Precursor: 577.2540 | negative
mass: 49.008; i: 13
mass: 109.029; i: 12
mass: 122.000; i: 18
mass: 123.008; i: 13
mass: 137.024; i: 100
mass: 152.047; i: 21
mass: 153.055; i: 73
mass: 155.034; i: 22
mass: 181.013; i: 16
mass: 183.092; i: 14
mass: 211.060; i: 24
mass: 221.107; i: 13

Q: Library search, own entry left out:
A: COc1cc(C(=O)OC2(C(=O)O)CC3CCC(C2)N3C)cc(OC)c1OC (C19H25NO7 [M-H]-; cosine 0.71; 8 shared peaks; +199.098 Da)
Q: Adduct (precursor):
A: [M-H]-
Q: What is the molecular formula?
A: C32H38N2O8
Q: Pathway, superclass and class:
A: Alkaloids > Tryptophan alkaloids
Q: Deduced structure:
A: c1(OC)c(OC)cc(C(=O)OC2CC3CN4CCc5c([nH]c6ccccc56)C4CC3C(C(=O)OC)C2OC)cc1OC
Q: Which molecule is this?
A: Deserpidine
Q: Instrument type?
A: Orbitrap ID-X
Q: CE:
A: 60% (normalized)
